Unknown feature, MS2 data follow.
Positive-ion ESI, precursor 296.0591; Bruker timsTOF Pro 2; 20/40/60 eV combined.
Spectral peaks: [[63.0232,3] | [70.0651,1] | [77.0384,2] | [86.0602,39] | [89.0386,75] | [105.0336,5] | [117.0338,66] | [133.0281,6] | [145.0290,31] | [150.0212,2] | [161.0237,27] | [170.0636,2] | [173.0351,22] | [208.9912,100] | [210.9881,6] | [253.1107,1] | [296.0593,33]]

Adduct [M+H]+ -> M = 296.0591 - 1.0073 = 295.0518 Da
Of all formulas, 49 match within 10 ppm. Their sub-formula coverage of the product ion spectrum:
C13H13NO5S +1.3 ppm, 98%
C12H11FN3O3P -1.3 ppm, 98%
C13H11ClFN3O2 -1.9 ppm, 97%
C8H8F3N5O4 -3.4 ppm, 97%
Result: C13H13NO5S (+1.3 ppm, RDBE 8). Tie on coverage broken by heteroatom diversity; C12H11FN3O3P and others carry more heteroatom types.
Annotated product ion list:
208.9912 C9H5O4S+, loss of morpholine (C4H9NO)
145.0290 C9H5O2+, loss of C4H9NO3S
117.0338 C8H5O+, loss of C5H9NO4S
86.0602 C4H8NO+, loss of C9H6O4S
Fragment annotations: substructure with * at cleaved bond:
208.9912 *S(=O)(=O)c1ccc2oc(=O)ccc2c1
145.0290 *c1ccc2oc(=O)ccc2c1
86.0602 *N1CCOCC1
Final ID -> C1COCCN1S(=O)(=O)c1ccc2oc(=O)ccc2c1 | C13H13NO5S
